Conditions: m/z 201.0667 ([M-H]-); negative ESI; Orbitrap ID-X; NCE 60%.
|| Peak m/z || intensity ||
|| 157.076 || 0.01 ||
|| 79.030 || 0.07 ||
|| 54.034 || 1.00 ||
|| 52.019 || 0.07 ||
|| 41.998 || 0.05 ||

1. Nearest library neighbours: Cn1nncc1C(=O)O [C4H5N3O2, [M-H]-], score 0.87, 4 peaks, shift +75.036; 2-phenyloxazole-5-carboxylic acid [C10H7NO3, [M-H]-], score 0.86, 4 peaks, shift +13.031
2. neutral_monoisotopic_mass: 202.0742
3. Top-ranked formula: C11H10N2O2
4. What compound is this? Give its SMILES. Cc1c(-c2ccccc2)n[nH]c1C(=O)O
5. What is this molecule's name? 4-methyl-3-phenyl-1H-pyrazole-5-carboxylic acid
